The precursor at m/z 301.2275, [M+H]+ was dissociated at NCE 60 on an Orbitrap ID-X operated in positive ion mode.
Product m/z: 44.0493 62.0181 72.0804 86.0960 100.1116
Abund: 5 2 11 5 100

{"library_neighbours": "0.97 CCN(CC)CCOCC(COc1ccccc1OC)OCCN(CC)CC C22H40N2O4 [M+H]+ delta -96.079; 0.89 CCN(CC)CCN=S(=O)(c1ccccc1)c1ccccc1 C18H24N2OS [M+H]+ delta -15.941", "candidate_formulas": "C19H28N2O (+0.2 ppm), C16H29FN2O2 (-3.6 ppm), C14H28F4N2 (+4.5 ppm); 4 CHNOPSFCl formulas within 5 ppm", "formula": "C19H28N2O", "smiles": "C1Cc2cc3c(c(NC(=O)C(C)N(CC)CC)c2C1)CCC3"}
